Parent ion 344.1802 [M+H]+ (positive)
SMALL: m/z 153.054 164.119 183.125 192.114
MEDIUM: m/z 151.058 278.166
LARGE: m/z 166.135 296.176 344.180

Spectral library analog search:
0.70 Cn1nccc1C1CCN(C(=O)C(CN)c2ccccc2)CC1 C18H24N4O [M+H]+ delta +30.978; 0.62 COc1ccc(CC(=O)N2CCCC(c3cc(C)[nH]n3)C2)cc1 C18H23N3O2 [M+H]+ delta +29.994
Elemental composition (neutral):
C19H25N3OS
Name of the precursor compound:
1-[3-(5-methyl-1H-pyrazol-3-yl)piperidin-1-yl]-3-(methylsulfanyl)-2-phenylpropan-1-one
SMILES:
CSCC(C(=O)N1CCCC(c2cc(C)[nH]n2)C1)c1ccccc1
Which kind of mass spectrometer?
Bruker timsTOF Pro 2
CE:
20 eV
Collision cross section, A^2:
179.2
